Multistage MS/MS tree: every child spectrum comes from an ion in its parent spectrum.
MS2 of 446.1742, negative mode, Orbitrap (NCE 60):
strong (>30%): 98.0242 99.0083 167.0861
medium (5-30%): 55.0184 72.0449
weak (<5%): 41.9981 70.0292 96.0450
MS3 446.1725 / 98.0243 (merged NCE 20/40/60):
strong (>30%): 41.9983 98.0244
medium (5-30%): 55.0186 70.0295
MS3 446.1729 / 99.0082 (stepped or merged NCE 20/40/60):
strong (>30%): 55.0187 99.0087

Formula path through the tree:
C24H29ClNO5-, minus C20H25ClO3 gives C4H4NO2-
C24H29ClNO5-, minus C20H26ClNO2 gives C4H3O3-
Adduct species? [M+Cl]-
State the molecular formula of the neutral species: C24H29NO5
Which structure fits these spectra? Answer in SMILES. CCOC(=O)C(C)CC(Cc1ccc(-c2ccccc2)cc1)NC(=O)CCC(=O)O
Name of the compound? Sacubitril
